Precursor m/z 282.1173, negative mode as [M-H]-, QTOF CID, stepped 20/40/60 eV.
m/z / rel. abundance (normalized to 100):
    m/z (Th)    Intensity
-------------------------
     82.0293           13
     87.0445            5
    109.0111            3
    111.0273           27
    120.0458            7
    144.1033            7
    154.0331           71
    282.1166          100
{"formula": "C14H21NO3S", "smiles": "CC(C)(NC(=O)CCc1cccs1)C(C)(C)C(=O)O"}
